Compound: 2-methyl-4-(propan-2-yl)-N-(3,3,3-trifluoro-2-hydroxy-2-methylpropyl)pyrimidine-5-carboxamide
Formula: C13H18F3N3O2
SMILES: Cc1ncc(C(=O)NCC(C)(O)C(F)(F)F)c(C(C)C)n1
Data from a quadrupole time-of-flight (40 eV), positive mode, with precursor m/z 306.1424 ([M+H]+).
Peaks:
strong (>30%): 94.066 96.081 122.061 163.087
medium (5-30%): 74.005 80.050 81.058 248.090
CCS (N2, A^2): 170.3
